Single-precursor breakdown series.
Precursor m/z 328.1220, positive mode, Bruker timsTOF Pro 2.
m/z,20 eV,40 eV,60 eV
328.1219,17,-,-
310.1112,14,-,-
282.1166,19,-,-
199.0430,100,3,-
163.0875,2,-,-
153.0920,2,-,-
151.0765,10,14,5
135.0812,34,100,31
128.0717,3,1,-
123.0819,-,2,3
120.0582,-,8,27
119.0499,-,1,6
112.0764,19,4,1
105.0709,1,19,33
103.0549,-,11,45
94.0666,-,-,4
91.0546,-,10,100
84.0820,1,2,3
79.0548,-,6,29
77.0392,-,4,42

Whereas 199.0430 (C9H11O3S+) is the most intense fragment under gentle conditions, 91.0546 (C7H7+) prevails under harsh ones.
Adduct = [M+H]+
Fragments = 310.1112 C15H20NO4S+; 282.1166 C14H20NO3S+; 199.0430 C9H11O3S+; 135.0812 C9H11O+; 120.0582 C8H8O+; 112.0764 C6H10NO+; 105.0709 C8H9+; 103.0549 C8H7+
Formula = C15H21NO5S
Smiles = COc1cc(C)c(S(=O)(=O)N2CCC(C(=O)O)CC2)cc1C
